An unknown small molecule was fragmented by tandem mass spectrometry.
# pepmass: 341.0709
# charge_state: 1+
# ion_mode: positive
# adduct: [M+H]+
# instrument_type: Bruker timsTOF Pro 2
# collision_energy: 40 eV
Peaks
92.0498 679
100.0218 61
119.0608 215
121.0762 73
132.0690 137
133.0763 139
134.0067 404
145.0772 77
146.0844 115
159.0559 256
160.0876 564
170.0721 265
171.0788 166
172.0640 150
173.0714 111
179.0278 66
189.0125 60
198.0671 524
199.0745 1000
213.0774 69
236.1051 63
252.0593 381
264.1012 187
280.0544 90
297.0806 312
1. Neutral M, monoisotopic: 340.0630
2. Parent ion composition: C16H13N4O3S+
3. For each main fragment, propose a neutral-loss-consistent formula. 297.0806 C15H13N4OS+; 173.0714 C10H9N2O+; 172.0640 C10H8N2O+; 159.0559 C9H7N2O+; 146.0844 C9H10N2+; 133.0763 C8H9N2+; 132.0690 C8H8N2+; 119.0608 C7H7N2+
4. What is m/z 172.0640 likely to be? C10H8N2O+
5. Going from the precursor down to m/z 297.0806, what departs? CO2
6. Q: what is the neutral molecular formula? C16H12N4O3S
7. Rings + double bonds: 13
8. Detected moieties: pyridine, thiophene, pyrimidine
9. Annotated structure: Cc1cccn2c(=O)cc(Cn3nc(-c4cccs4)oc3=O)nc12
